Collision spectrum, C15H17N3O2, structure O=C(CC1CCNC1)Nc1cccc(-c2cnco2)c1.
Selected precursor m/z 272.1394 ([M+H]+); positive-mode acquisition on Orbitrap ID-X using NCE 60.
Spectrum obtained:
Product m/z	161.071	112.075	94.065	84.080	69.033	68.049	67.054	56.049	55.054	44.049
Height	2	24	4	3	16	100	6	4	2	3
ann	C9H9N2O+	C6H10NO+	C6H8N+	C5H10N+	C4H5O+	C4H6N+	C5H7+	C3H6N+	C4H7+	C2H6N+
